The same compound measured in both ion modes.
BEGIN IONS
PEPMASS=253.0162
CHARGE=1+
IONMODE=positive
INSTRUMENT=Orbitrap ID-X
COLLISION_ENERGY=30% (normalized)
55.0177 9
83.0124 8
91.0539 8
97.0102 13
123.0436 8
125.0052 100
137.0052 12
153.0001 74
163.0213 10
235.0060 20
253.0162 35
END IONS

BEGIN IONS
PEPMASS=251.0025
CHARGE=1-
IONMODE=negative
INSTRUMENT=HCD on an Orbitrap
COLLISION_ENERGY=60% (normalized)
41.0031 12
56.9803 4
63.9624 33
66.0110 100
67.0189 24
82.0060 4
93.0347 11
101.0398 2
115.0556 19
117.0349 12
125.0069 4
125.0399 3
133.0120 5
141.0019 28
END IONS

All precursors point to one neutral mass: 252.0089 from 253.0162 as [M+H]+; 252.0098 from 251.0025 as [M-H]-.
{"formula": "C11H8O5S", "fragments": "from the [M-H]- precursor, 141.0019 C6H5O2S-; 82.0060 C4H2O2-; 67.0189 C4H3O-; 66.0110 C4H2O-; 63.9624 O2S-", "smiles": "O=C(O)c1ccoc1S(=O)(=O)c1ccccc1"}
